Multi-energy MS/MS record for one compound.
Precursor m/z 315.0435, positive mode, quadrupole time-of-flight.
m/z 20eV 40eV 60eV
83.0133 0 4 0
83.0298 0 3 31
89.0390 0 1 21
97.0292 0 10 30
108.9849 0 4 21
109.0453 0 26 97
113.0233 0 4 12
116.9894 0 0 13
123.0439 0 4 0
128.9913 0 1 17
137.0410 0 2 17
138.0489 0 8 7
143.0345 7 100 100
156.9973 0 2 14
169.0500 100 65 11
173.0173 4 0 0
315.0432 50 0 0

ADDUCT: [M+H]+
FRAGMENTS: 169.0500 C8H9O4+, 137.0410 C8H6FO+, 128.9913 C6H3ClF+, 116.9894 C5H3ClF+, 113.0233 C5H5O3+, 109.0453 C7H6F+, 83.0298 C5H4F+
FORMULA: C14H12ClFO5
SMILES: c1c(CO)occ(OCCOc2ccc(Cl)c(F)c2)c1=O
